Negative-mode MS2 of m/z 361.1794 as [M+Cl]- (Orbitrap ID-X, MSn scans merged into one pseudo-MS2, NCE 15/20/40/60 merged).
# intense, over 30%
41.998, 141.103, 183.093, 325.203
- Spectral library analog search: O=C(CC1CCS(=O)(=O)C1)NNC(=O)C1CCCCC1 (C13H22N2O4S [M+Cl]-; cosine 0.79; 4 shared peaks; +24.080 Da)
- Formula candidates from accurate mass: C14H26F4N4 (+2.0 ppm), C19H26N4O (-2.0 ppm), C18H30O5 (+2.1 ppm), C16H32F2O2S (+2.7 ppm); 11 CHNOPSFCl formulas within 5 ppm
- Formula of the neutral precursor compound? C19H26N4O
- Peaks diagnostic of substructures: 41.998 = cyanate
- SMILES: C(CC(=O)NC(CC)c1ncc(-c2ccccc2)[nH]1)C1CCNC1
